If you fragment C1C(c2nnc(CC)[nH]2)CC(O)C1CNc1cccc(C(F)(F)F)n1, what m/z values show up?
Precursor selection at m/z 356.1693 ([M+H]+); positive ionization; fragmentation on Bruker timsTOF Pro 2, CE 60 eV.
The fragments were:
strong (>30%): 77.039 128.031 [C6H4F2N+] 148.087 [C8H10N3+] 155.042 [C7H5F2N2+] 161.095 175.048 [C7H6F3N2+] 176.119 [C10H14N3+]
medium (5-30%): 98.072 [C4H8N3+]
